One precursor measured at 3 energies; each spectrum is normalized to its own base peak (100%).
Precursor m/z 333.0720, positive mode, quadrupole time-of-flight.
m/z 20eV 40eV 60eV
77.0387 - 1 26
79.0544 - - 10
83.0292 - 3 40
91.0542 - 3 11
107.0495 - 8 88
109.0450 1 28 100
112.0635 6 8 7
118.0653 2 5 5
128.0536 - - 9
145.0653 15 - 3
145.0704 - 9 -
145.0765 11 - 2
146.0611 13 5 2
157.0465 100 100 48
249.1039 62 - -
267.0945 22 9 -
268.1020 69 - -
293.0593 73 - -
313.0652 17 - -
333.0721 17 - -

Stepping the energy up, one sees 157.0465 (C8H7F2O+) lose its lead to 109.0450 (C7H6F+).
adduct	[M+H]+
fragments	313.0652 C13H14FN2O4S+, 293.0593 C13H13N2O4S+, 157.0465 C8H7F2O+, 109.0450 C7H6F+, 107.0495 C7H7O+, 91.0542 C7H7+, 77.0387 C6H5+
formula	C13H14F2N2O4S
smiles	CCc1nnc(CS(=O)(=O)Cc2cccc(OC(F)F)c2)o1
